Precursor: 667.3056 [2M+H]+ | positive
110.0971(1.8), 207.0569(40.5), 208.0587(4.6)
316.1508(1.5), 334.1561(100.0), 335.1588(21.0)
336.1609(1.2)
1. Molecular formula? C17H20FN3O3
2. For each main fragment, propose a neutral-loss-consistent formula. 334.1561 C17H21FN3O3+, 207.0569 C10H8FN2O2+
3. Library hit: 1-{3-[(3aS,7aR)-octahydrofuro[3,2-c]pyridine-5-carbonyl]-4-fluorophenyl}imidazolidin-2-one
4. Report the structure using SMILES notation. O=C(c1cc(N2CCNC2=O)ccc1F)N1CCC2OCCC2C1
5. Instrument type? Bruker timsTOF Pro 2
6. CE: 20/40/60 eV combined
7. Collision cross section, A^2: 247.4
